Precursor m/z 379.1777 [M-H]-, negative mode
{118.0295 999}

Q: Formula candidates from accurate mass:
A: C12H26FN8O3P (+0.1 ppm), C21H24N4O3 (+0.4 ppm), C17H28N6S2 (+8.7 ppm); 68 CHNOPSFCl formulas within 10 ppm
Q: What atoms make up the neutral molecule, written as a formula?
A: C21H24N4O3
Q: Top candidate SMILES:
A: CC1Cc2c(C(=O)N3CCC(Oc4cccc(C#N)c4)CC3)n[nH]c2C(C)O1
Q: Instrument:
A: Bruker timsTOF Pro 2
Q: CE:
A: 40 eV
Q: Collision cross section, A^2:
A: 214.2
